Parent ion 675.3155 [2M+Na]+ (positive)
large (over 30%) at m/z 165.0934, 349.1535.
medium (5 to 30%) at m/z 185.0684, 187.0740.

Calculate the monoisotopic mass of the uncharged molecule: 326.1630. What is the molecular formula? C19H22N2O3. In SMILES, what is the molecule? COc1ccc(C(C)NC(=O)N2Cc3ccccc3C2)c(OC)c1. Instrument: Bruker timsTOF Pro 2. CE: 60 eV. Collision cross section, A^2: 259.2.
